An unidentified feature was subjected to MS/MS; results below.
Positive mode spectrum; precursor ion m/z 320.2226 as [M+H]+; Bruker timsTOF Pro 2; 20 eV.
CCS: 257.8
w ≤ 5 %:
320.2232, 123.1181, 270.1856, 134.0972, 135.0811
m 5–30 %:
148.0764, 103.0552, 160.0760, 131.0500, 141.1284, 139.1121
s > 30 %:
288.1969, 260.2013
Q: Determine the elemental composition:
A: C19H29NO3
Q: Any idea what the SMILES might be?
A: COC(C)(C(=O)NCC1CCCOC1C(C)C)c1ccccc1
